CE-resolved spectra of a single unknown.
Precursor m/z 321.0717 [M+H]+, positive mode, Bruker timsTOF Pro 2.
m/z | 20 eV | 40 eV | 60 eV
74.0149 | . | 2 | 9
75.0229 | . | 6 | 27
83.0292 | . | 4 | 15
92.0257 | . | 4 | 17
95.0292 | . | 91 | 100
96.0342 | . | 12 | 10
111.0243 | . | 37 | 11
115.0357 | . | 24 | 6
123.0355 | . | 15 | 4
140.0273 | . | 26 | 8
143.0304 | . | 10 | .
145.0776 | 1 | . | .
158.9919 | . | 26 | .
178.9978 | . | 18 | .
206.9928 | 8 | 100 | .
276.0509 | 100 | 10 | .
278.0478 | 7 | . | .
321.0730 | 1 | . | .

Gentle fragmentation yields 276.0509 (C11H12F2NO3S+) as the main ion, while stronger fragmentation makes 95.0292 (C6H4F+) the main ion.
Fragment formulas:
276.0509 C11H12F2NO3S+, 206.9928 C7H5F2O3S+, 178.9978 C6H5F2O2S+, 143.0304 C7H5F2O+, 115.0357 C6H5F2+, 95.0292 C6H4F+, 92.0257 C6H4O+, 75.0229 C6H3+
Based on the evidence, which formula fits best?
C12H14F2N2O4S
Structure, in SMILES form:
C1CCC(C(N)=O)N1S(=O)(=O)c1ccccc1OC(F)F
